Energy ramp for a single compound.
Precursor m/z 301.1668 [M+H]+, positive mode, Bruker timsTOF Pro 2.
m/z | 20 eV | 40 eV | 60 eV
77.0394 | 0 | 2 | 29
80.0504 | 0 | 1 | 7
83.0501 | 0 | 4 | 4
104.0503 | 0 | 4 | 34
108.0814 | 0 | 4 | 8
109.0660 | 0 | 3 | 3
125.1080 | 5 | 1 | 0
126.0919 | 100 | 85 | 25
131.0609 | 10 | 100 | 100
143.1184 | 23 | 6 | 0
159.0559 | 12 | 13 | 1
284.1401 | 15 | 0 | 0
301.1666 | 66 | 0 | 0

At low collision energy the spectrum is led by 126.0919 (C7H12NO+); at high energy, 131.0609 (C8H7N2+) takes over.
Q: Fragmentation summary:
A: 284.1401 C16H18N3O2+; 159.0559 C9H7N2O+; 143.1184 C7H15N2O+; 131.0609 C8H7N2+; 126.0919 C7H12NO+; 104.0503 C7H6N+; 77.0394 C6H5+
Q: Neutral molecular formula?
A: C16H20N4O2
Q: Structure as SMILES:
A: NC(=O)CC1CCCN(C(=O)Cc2n[nH]c3ccccc23)C1
